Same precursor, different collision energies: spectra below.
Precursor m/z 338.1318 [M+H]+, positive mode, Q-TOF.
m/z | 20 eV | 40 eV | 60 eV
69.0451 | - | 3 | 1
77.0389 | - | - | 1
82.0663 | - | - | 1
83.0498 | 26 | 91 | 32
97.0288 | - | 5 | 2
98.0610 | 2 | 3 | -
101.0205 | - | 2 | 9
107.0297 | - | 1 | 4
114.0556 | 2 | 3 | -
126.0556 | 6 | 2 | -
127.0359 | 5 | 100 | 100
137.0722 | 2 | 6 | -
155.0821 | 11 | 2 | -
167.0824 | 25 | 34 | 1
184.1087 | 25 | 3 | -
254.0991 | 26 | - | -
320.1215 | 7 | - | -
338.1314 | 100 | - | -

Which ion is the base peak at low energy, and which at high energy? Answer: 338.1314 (C16H18F2N3O3+) and 127.0359 (C7H5F2+), respectively.
Q: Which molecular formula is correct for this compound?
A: C16H17F2N3O3
Q: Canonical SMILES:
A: Cc1noc(C2OCCC2CNC(=O)Cc2cccc(F)c2F)n1
Q: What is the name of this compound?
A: 2-(2,3-difluorophenyl)-N-{[(2S,3S)-2-(3-methyl-1,2,4-oxadiazol-5-yl)oxolan-3-yl]methyl}acetamide
